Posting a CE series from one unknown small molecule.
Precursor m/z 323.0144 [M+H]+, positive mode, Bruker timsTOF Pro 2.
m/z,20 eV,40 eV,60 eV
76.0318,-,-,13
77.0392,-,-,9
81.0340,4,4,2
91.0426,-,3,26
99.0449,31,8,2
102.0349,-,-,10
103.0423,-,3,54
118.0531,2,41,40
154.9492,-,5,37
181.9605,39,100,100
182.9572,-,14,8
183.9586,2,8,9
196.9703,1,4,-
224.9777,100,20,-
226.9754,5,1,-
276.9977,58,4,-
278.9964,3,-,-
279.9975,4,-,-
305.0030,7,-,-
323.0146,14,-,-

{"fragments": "224.9777 C7H6BrN4+; 154.9492 C6H4Br+; 99.0449 C5H7O2+; 76.0318 C6H4+", "formula": "C12H11BrN4O2", "smiles": "c1cc(-c2nnn(C(C(=O)O)C3CC3)n2)ccc1Br"}
